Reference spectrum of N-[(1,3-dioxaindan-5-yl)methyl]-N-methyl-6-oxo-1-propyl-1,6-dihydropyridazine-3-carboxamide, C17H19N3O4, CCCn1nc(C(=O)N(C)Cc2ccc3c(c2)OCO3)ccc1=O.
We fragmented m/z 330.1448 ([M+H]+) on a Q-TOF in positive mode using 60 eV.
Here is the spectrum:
# large
77.039 [C6H5+] 135.045 [C8H7O2+]
# medium
79.054 [C6H7+] 105.034 [C7H5O+]
